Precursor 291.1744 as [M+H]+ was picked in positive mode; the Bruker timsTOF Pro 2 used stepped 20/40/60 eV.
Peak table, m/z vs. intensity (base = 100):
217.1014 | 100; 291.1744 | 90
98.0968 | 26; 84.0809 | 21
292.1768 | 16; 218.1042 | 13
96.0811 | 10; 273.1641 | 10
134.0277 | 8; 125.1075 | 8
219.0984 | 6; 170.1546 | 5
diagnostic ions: 84.0809 = tetrahydropyridinium (piperidine type)
formula: C13H26N2O3S
groups: alcohol; tertiary amine; sulfonamide; piperidine
smiles: CC(C)(O)CCN1CCCC(N2CCCS2(=O)=O)C1
